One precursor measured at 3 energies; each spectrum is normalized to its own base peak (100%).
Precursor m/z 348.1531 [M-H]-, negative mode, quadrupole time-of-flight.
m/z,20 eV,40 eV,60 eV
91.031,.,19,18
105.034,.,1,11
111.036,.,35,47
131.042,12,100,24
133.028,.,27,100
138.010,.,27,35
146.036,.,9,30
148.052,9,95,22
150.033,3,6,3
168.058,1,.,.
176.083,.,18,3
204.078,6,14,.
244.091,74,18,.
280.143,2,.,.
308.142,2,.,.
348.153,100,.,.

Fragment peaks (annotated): 244.091 C10H12F2N3O2-, 204.078 C10H10N3O2-, 176.083 C9H10N3O-, 148.052 C7H6N3O-, 146.036 C7H4N3O-, 138.010 C5HFN3O-, 131.042 C5H5F2N2-, 111.036 C5H4FN2-
Give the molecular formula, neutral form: C18H21F2N3O2
Exam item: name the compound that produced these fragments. 5-(difluoromethyl)-N-[(1-ethyl-3,4-dihydro-1H-2-benzopyran-1-yl)methyl]-1-methyl-1H-pyrazole-4-carboxamide
Inferred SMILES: CCC1(CNC(=O)c2cnn(C)c2C(F)F)OCCc2ccccc21
